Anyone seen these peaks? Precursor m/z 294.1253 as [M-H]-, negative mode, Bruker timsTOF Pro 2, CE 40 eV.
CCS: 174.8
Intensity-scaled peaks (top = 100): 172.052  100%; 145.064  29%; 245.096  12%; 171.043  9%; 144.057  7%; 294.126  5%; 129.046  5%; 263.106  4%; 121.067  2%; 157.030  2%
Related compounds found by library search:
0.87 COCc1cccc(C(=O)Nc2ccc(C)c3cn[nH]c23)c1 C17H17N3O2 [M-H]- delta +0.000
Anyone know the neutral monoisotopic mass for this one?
295.1321
Neutral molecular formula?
C17H17N3O2
Precursor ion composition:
C17H16N3O2-
What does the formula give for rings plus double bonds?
11
Exam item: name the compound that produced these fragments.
4-(methoxymethyl)-N-(4-methyl-1H-indazol-7-yl)benzamide
What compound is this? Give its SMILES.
COCc1ccc(C(=O)Nc2ccc(C)c3cn[nH]c23)cc1
